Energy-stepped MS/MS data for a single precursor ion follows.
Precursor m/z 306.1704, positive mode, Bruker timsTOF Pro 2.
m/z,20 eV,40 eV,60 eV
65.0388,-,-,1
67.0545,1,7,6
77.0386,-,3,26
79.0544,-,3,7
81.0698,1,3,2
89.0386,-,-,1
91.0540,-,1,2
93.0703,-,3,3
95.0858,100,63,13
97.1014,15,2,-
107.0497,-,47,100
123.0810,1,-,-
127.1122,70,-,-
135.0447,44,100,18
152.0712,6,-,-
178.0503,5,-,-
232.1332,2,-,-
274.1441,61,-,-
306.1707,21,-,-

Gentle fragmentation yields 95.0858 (C7H11+) as the main ion, while stronger fragmentation makes 107.0497 (C7H7O+) the main ion.
Anyone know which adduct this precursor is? [M+H]+. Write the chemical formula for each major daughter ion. 274.1441 C16H20NO3+; 135.0447 C8H7O2+; 127.1122 C8H15O+; 107.0497 C7H7O+; 97.1014 C7H13+; 95.0858 C7H11+; 77.0386 C6H5+. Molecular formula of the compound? C17H23NO4. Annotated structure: COC(C(=O)NCc1ccc(C(=O)O)cc1)C1CCCCC1.
